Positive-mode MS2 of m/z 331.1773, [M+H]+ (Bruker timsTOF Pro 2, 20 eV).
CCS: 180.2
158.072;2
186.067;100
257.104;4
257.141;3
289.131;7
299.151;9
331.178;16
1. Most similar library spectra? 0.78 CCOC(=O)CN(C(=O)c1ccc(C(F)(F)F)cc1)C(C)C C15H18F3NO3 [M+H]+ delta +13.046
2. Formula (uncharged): C17H22N4O3
3. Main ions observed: 299.151 C16H19N4O2+, 289.131 C14H17N4O3+, 257.141 C14H17N4O+, 257.104 C13H13N4O2+, 186.067 C10H8N3O+
4. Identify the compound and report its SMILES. COC(=O)CCN(C(=O)c1cccc(-c2n[nH]c(C)n2)c1)C(C)C
